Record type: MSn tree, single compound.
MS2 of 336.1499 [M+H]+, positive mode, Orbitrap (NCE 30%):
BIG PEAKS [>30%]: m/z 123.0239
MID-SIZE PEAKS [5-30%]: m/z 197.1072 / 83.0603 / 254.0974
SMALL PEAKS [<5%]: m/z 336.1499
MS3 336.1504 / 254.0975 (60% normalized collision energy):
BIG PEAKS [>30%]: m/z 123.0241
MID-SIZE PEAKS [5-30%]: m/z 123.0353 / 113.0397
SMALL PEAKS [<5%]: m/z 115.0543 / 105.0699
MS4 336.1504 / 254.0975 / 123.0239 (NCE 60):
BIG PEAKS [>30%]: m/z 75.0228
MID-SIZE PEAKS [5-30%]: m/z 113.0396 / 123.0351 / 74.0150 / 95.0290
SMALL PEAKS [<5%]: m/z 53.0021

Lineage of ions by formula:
C20H19FN3O+, minus C4H6N2 gives C16H13FNO+, minus C9H9N gives C7H4FO+
Q: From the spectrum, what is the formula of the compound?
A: C20H18FN3O
Q: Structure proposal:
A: Cn1cc(C2CN(C(=O)c3ccccc3F)Cc3ccccc32)cn1
